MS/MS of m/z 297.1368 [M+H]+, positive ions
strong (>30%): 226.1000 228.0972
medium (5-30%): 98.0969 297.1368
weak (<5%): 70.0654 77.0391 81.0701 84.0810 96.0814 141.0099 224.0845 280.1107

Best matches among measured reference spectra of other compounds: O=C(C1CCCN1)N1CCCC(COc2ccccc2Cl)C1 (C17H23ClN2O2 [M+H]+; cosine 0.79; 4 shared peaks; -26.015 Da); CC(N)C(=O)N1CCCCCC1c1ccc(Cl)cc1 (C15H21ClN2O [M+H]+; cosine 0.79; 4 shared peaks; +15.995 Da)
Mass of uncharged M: 296.1292
What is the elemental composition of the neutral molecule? C15H21ClN2O2
Write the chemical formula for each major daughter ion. 226.1000 C12H17ClNO+; 98.0969 C6H12N+; 84.0810 C5H10N+
Signature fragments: 84.0810 = tetrahydropyridinium (piperidine type)
Moieties: amide; primary amine; benzene ring; piperidine; aryl chloride
SMILES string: CC(N)C(=O)N1CCCC(COc2ccccc2Cl)C1
Which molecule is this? 2-amino-1-{3-[(2-chlorophenoxy)methyl]piperidin-1-yl}propan-1-one
Instrument: Bruker timsTOF Pro 2
Collision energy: 20/40/60 eV combined
CCS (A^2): 164.6
